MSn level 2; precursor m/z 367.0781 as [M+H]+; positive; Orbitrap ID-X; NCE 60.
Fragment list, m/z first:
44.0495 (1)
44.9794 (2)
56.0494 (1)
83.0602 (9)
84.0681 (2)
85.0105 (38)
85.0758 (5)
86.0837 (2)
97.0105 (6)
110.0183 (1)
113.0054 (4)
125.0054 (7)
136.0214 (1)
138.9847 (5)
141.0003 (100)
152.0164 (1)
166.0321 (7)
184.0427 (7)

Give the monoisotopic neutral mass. 366.0708. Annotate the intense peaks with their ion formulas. 184.0427 C8H10NO2S+; 166.0321 C8H8NOS+; 141.0003 C6H5O2S+; 85.0105 C4H5S+; 83.0602 C4H7N2+. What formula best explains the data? C16H18N2O4S2. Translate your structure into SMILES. c1cccc(S(=O)(=O)N2CCN(Cc3ccsc3C(=O)O)CC2)c1.
